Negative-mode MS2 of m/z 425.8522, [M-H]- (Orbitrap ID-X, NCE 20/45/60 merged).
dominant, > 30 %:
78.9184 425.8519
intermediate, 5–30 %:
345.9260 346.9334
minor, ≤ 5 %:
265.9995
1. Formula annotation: C15H8Br2ClNO2
2. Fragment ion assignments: 346.9334 C15H7BrClNO2-, 345.9260 C15H6BrClNO2-, 78.9184 Br-
3. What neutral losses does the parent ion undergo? Br (a bromine radical) to 346.9334, BrH (hydrogen bromide) to 345.9260
4. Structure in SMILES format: O=C1Nc2ccc(Cl)cc2C1=Cc1cc(Br)c(O)c(Br)c1
